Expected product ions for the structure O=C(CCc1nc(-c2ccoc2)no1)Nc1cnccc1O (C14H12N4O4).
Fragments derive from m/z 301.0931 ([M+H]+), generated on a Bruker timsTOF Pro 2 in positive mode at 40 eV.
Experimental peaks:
strong (>30%): 111.0558
medium (5-30%): 135.0558 147.0555
weak (<5%): 82.0292 107.0608 109.0401 120.0448 163.0503
